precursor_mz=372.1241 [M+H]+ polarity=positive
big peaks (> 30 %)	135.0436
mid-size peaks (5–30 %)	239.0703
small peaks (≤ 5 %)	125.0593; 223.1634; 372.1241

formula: C23H17NO4
precursor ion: C23H18NO4+
diagnostic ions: 135.0436 = methylenedioxybenzyl or methoxybenzoyl
class: Isoflavonoids
smiles: COc1cccc(C(=O)Nc2oc3ccccc3c(=O)c2-c2ccccc2)c1
instrument: Orbitrap ID-X
collision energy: NCE 30
